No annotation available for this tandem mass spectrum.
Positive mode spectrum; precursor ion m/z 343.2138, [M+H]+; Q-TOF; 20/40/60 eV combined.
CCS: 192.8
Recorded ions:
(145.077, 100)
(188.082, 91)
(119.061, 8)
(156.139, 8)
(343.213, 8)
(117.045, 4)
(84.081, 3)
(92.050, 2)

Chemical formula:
C19H26N4O2
Which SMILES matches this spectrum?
Cc1cccc2nc(CNC(=O)N3CCC(OCC4CC4)CC3)cn12
